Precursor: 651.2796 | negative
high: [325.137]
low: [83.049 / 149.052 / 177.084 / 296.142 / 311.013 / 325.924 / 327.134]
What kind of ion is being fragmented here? [2M-H]-. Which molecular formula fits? C16H20F2N2O3. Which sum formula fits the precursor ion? C32H39F4N4O6-. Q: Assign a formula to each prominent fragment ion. 325.137 C16H19F2N2O3-; 83.049 C5H7O-. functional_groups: carboxylic acid, amide, aniline nitrogen, benzene ring, pyrrolidine, aryl fluoride. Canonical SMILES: O=C(O)CCCCC(=O)NC1CCN(c2c(F)cccc2F)C1. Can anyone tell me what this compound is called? 5-{[1-(2,6-difluorophenyl)pyrrolidin-3-yl]carbamoyl}pentanoic acid. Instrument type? Bruker timsTOF Pro 2. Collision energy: 20/40/60 eV combined. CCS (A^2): 238.6.
